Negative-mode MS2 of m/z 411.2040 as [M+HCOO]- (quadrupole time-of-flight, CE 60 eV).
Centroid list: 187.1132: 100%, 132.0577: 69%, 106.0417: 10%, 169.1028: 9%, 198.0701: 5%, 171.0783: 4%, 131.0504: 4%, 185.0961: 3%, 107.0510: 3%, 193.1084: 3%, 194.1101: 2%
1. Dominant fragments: 187.1132 C13H15O-, 169.1028 C13H13-, 132.0577 C7H6N3-, 131.0504 C9H7O-, 106.0417 C5H4N3-
2. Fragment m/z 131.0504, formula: C9H7O-
3. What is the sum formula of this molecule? C21H26N4O2
4. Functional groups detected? amide; benzene ring
5. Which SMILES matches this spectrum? CC1(C)CC2(CC2C(=O)NCc2nnc3n2CCCC3)c2ccccc2O1
